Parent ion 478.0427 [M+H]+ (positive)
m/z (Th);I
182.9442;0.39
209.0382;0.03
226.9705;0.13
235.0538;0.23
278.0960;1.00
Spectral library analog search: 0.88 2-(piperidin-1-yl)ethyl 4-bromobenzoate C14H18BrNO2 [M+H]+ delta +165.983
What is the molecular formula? C20H20BrN3O4S
What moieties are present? ester; tertiary amine; sulfonamide; benzene ring; piperazine; aryl bromide
Please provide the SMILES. C(CN1CCN(C2=NS(=O)(=O)c3ccccc32)CC1)OC(=O)c1ccccc1Br
Instrument: Orbitrap ID-X
Which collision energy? NCE 30%
